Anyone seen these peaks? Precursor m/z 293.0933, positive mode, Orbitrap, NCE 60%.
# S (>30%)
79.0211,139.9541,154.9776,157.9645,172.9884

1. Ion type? [M+Na]+
2. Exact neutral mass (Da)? 270.1038
3. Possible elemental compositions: C12H18N2O3S (+1.0 ppm), C20H14O (-1.4 ppm), C13H11FN6 (+4.3 ppm); 13 CHNOPSFCl formulas within 5 ppm
4. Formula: C12H18N2O3S
5. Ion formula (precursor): C12H18N2NaO3S+
6. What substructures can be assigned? carboxylic acid; amide; thiazole
7. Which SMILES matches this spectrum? C(=O)(NC(C)(C(=O)O)C(C)C)c1sc(C)nc1C
